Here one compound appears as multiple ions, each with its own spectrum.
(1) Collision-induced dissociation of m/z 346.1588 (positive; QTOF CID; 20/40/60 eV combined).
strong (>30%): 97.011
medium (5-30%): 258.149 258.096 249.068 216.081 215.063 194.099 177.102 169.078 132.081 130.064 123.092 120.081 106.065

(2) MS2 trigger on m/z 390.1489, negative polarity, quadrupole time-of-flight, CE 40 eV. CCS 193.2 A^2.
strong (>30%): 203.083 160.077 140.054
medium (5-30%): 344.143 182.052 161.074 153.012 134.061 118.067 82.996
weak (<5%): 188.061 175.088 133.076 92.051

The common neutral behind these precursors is 345.1515 from 346.1588 as [M+H]+; 345.1507 from 390.1489 as [M+HCOO]-.
FORMULA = C18H23N3O2S
FRAGMENTS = from the [M+HCOO]- precursor, 203.083 C11H11N2O2-; 182.052 C8H10N2OS-; 160.077 C10H10NO-; 140.054 C7H10NS-; 82.996 C4H3S-
SMILES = CCN(Cc1cccs1)C(=O)NC(C)c1cccc(NC(C)=O)c1
